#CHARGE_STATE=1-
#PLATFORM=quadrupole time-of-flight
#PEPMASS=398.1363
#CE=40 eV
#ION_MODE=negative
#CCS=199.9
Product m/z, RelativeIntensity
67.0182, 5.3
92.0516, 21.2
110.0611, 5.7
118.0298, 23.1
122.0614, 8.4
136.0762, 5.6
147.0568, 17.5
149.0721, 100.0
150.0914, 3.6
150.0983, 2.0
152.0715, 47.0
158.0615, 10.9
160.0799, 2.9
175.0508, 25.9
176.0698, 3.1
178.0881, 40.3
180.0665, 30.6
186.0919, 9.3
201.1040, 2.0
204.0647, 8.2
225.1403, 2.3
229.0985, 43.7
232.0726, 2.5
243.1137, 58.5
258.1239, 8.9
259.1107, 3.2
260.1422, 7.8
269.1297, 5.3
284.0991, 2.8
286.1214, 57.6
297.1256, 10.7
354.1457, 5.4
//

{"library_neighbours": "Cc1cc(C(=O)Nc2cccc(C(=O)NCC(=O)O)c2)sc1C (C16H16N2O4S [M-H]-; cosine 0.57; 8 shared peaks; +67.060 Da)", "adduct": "[M-H]-", "formula": "C20H21N3O6", "smiles": "O=C(O)CNC(=O)c1ccc(NC(=O)C2CCCCN2C(=O)c2ccco2)cc1", "name": "2-({4-[1-(furan-2-carbonyl)piperidine-2-amido]phenyl}formamido)acetic acid"}
